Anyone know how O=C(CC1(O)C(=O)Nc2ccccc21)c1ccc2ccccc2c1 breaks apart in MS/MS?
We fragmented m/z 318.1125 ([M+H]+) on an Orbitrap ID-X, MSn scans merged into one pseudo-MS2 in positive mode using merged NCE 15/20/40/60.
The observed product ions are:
51.0229,14
75.0228,9 C6H3+
77.0385,21 C6H5+
91.0541,7 C7H7+
95.0490,14
115.0541,6
117.0698,7
126.0463,13 C10H6+
127.0542,37 C10H7+
145.0647,63
155.0492,100 C11H7O+
